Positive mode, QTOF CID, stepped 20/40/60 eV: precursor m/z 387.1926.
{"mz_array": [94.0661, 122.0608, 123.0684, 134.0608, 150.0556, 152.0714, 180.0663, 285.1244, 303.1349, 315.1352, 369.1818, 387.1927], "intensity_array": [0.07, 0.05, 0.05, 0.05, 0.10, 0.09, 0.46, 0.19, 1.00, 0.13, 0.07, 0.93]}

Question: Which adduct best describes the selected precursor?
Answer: [M+H]+
Question: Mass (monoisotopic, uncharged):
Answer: 386.1842
Question: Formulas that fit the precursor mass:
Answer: C21H26N2O5 (+3.0 ppm), C17H30F3O4P (+5.0 ppm), C22H27FN2OS (+6.5 ppm), C21H29ClF2O2 (+7.5 ppm); 85 CHNOPSFCl formulas within 10 ppm
Question: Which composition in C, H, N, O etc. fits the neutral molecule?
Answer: C21H26N2O5
Question: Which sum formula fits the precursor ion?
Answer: C21H27N2O5+
Question: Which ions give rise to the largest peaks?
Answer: 369.1818 C21H25N2O4+; 315.1352 C17H19N2O4+; 303.1349 C16H19N2O4+; 285.1244 C16H17N2O3+; 180.0663 C9H10NO3+; 152.0714 C8H10NO2+; 150.0556 C8H8NO2+; 94.0661 C6H8N+
Question: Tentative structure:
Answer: Cc1cc(NC(=O)c2coc(C3CCOCC3)n2)ccc1OC1CCOCC1
Question: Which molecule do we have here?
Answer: N-[3-methyl-4-(oxan-4-yloxy)phenyl]-2-(oxan-4-yl)-1,3-oxazole-4-carboxamide
